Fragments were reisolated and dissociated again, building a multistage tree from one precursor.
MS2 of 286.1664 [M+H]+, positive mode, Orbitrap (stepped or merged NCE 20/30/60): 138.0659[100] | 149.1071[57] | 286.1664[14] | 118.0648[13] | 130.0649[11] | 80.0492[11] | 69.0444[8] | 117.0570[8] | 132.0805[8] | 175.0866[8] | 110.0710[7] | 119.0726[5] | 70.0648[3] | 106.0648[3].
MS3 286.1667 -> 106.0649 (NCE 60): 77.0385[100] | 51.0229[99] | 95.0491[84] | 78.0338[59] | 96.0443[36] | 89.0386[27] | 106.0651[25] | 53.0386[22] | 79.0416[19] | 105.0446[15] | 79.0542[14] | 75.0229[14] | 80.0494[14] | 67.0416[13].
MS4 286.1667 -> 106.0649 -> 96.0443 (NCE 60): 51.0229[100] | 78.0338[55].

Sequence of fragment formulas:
C15H20N5O+ -(C8H12N4O)-> C7H8N+
Question: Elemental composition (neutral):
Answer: C15H19N5O
Question: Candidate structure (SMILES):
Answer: Cc1cc(NC(=O)N2CCCC2c2cccnc2)n(C)n1
